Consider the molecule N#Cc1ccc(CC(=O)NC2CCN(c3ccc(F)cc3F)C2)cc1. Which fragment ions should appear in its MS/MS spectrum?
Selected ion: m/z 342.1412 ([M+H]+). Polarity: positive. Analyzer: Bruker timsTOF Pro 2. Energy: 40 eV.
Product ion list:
182.078 999 C10H10F2N+
116.050 472 C8H6N+
140.031 356 C7H4F2N+
142.047 163 C7H6F2N+
180.062 71 C10H8F2N+
154.046 52 C8H6F2N+
199.104 36 C10H13F2N2+
89.039 32 C7H5+
162.072 27 C10H9FN+
CCS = 185.0
